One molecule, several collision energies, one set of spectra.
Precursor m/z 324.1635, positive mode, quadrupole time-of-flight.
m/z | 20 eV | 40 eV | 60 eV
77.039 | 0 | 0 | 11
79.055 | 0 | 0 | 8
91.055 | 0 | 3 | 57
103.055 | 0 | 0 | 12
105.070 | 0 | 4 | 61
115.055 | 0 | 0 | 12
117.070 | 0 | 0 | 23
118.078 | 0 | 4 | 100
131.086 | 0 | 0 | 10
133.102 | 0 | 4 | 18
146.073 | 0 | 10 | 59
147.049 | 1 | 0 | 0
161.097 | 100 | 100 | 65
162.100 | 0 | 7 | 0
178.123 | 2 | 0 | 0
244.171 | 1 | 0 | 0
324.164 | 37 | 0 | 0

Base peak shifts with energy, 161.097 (C11H13O+) first, then 118.078 (C9H10+) at the top of the ramp.
{"adduct": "[M+H]+", "fragments": "161.097 C11H13O+; 146.073 C10H10O+; 133.102 C10H13+; 118.078 C9H10+; 117.070 C9H9+; 115.055 C9H7+; 77.039 C6H5+", "formula": "C17H25NO3S", "smiles": "CC(C)(C)c1ccc(C(=O)NCC2(CS(C)(=O)=O)CC2)cc1"}
